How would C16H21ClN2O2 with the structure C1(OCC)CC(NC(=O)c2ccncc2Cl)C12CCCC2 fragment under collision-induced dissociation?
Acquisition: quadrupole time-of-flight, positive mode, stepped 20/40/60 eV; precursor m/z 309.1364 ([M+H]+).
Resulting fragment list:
309.137 999
119.061 521
155.038 351
128.027 178
183.033 156
114.012 119
157.017 91
113.004 72
92.051 34
78.035 32
79.056 20
CCS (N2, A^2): 180.9
